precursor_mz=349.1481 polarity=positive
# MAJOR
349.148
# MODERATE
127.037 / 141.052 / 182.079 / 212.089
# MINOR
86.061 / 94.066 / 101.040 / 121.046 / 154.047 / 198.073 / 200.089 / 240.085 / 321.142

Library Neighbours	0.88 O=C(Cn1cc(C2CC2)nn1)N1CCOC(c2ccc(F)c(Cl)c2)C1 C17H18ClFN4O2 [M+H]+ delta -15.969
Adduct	[M+H]+
Formula	C17H18F2N4O2
Fragments	212.089 C11H12F2NO+, 200.089 C10H12F2NO+, 182.079 C10H10F2N+, 141.052 C8H7F2+, 127.037 C7H5F2+
Smiles	O=C(Cn1cc(C2CC2)nn1)N1CCOC(c2ccc(F)cc2F)C1
Instrument	Bruker timsTOF Pro 2
Collision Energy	stepped 20/40/60 eV
Ccs	187.7
